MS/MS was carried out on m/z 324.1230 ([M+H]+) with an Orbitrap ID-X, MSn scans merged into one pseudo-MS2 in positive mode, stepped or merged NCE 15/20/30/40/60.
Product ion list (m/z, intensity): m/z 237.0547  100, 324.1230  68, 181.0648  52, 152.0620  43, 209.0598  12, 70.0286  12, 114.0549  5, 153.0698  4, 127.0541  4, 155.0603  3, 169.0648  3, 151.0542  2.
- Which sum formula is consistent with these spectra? C19H17NO4
- Which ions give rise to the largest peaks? 237.0547 C15H9O3+; 209.0598 C14H9O2+; 181.0648 C13H9O+; 114.0549 C5H8NO2+; 70.0286 C3H4NO+
- Compound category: Phenylpropanoids and polyketides > 2-arylbenzofuran flavonoids
- Which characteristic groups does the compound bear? amide, phenol, benzene ring, morpholine, furan
- Give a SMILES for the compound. O=C(c1c(-c2ccccc2)oc2ccc(O)cc12)N1CCOCC1
